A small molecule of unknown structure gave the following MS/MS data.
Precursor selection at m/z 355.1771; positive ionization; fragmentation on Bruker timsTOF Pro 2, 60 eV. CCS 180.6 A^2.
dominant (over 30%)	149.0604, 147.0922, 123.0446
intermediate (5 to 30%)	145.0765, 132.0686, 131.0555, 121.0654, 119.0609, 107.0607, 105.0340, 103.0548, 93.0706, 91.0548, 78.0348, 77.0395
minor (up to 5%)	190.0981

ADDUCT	[M+H]+
FRAGMENTS	149.0604 C9H9O2+, 147.0922 C9H11N2+, 132.0686 C8H8N2+, 123.0446 C7H7O2+, 121.0654 C8H9O+, 105.0340 C7H5O+, 78.0348 C5H4N+, 77.0395 C6H5+
FORMULA	C19H22N4O3
GROUPS	urea, benzene ring, pyridine, pyrrolidine
SMILES	O=C(NCc1ccc2c(c1)OCCO2)NC1CCN(c2ccccn2)C1
